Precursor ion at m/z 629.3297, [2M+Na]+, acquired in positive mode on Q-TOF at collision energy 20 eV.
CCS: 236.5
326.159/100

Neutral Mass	303.1695
Formula	C15H21N5O2
